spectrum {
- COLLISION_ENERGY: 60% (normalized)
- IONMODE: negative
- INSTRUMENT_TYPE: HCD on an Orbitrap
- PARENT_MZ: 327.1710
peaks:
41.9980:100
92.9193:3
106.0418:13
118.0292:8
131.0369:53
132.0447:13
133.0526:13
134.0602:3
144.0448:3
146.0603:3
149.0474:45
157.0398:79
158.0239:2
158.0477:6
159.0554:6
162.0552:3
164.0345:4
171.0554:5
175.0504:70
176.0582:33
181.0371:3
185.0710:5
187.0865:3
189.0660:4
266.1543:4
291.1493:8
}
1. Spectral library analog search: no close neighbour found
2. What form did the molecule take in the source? [M-H]-
3. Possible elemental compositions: C11H28N4O5S (+0.7 ppm), C19H24N2O3 (-1.3 ppm), C10H26FN6O3P (-1.6 ppm), C12H24N8OS (-3.4 ppm), C19H27ClF2 (+4.1 ppm); 19 CHNOPSFCl formulas within 5 ppm
4. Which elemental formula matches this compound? C19H24N2O3
5. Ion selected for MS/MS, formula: C19H23N2O3-
6. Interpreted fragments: 175.0504 C9H7N2O2-, 157.0398 C9H5N2O-, 41.9980 CNO-
7. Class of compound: Benzenoids > Benzene and substituted derivatives > Benzoic acids and derivatives
8. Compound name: labetalol
9. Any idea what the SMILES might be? CC(CCc1ccccc1)NCC(O)c1ccc(O)c(C(N)=O)c1
